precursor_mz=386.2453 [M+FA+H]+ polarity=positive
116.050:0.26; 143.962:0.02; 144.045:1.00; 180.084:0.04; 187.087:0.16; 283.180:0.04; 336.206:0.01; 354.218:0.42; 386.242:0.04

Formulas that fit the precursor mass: C20H34ClNO (-1.0 ppm), C15H31F2N3O3 (-2.4 ppm), C21H29N3O (+4.4 ppm); 17 CHNOPSFCl formulas within 10 ppm
Formula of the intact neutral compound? C21H29N3O
Composition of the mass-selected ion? C22H32N3O3+
MS2 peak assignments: 187.087 C11H11N2O+, 144.045 C9H6NO+, 116.050 C8H6N+
Proposed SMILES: O=C(c1ccc2cc[nH]c2c1)N1CCCN(CC2CCCCC2)CC1
Which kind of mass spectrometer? Bruker timsTOF Pro 2
Which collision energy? 20/40/60 eV combined
CCS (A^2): 199.2
